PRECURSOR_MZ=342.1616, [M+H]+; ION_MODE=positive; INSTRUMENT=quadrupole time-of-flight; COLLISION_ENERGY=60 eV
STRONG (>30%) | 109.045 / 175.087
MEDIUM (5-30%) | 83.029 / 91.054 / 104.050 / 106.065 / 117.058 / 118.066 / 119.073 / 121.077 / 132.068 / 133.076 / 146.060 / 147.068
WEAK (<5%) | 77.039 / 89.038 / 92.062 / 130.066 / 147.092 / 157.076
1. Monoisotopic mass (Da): 341.1540
2. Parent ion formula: C19H21FN3O2+
3. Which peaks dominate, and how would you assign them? 147.068 C9H9NO+, 133.076 C8H9N2+, 119.073 C8H9N+, 118.066 C8H8N+, 109.045 C7H6F+
4. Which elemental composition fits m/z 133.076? C8H9N2+
5. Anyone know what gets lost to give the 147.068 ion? C10H12FN2O
6. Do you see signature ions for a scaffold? 109.045 = fluorobenzyl; 91.054 = benzyl/tropylium
7. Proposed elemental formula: C19H20FN3O2
8. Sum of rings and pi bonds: 11
9. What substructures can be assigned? amide, lactam, aniline nitrogen, benzene ring, aryl fluoride
10. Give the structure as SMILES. CN(Cc1ccc(F)cc1)C(=O)CNc1ccc2c(c1)NC(=O)CC2
